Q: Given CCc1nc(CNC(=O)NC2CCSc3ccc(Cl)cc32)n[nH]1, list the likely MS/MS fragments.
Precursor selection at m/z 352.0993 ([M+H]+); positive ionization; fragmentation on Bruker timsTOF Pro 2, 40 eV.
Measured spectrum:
98.072 27
110.072 999
115.055 47
127.098 583
147.027 82
148.035 358
149.016 62
150.023 234
153.078 38
183.003 436
